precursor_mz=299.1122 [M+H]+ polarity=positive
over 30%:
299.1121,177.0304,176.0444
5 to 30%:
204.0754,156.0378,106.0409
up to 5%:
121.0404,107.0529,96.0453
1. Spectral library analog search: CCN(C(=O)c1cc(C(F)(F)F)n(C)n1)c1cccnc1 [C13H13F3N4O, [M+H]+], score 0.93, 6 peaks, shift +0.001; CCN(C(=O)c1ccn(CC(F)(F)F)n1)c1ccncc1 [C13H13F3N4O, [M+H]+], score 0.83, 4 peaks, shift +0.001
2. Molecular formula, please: C13H13F3N4O
3. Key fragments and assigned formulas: 204.0754 C8H9F3N3+, 176.0444 C6H5F3N3+
4. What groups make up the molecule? amide; pyridine; pyrazole; trifluoromethyl
5. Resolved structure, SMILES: CCN(C(=O)c1ccn(CC(F)(F)F)n1)c1cccnc1
6. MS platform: Bruker timsTOF Pro 2
7. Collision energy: 20/40/60 eV combined
8. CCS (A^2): 163.8
